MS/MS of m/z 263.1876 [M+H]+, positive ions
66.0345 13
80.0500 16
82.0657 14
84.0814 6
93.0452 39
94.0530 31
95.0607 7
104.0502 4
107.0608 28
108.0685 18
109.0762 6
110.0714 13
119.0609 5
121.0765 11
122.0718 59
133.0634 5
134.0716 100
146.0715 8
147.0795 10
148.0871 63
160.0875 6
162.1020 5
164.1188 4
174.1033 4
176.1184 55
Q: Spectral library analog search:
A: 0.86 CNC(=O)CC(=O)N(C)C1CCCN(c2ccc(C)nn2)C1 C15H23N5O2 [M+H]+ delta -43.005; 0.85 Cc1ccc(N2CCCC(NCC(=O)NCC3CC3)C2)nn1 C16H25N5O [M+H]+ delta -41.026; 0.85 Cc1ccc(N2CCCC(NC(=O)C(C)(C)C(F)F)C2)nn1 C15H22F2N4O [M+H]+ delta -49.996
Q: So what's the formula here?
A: C14H22N4O
Q: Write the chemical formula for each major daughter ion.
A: 176.1184 C10H14N3+; 148.0871 C8H10N3+; 134.0716 C7H8N3+; 122.0718 C6H8N3+; 108.0685 C6H8N2+; 107.0608 C6H7N2+; 94.0530 C5H6N2+; 93.0452 C5H5N2+
Q: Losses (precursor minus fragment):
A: C4H9NO (morpholine) to 176.1184
Q: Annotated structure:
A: Cc1cc(N2CCCC2CN2CCOCC2)ncn1
Q: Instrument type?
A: Bruker timsTOF Pro 2
Q: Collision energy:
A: 60 eV
